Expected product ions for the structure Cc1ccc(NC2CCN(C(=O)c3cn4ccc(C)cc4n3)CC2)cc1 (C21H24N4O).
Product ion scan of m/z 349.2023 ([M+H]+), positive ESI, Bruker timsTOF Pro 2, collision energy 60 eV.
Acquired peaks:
- S (> 30 %): 104.050 [C7H6N+]; 131.061 [C8H7N2+]; 159.056 [C9H7N2O+]
- M (5–30 %): 77.039 [C6H5+]
- W (≤ 5 %): 79.054 [C6H7+]
Collision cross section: 191.1
